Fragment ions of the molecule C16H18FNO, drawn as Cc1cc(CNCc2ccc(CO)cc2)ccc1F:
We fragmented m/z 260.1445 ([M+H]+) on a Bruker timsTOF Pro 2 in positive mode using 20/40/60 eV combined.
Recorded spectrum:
Big peaks (above 30% of base peak): 77.0393; 121.0653; 123.0610
Mid-size peaks (5-30%): 91.0550; 93.0706; 103.0549; 120.0813
Small peaks (below 5%): 97.0457
Ion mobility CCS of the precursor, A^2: 168.8
